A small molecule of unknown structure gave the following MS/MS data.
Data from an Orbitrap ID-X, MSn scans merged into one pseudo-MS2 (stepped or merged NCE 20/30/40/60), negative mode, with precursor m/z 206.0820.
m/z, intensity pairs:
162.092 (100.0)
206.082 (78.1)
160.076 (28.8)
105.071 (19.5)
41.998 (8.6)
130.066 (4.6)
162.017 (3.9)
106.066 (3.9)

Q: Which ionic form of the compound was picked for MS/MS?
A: [M-H]-
Q: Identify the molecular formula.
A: C11H13NO3
Q: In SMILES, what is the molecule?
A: Cc1cc(C)cc(C(=O)NCC(=O)O)c1
Q: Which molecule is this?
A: 3,5-dimethylbenzoic acid glycine
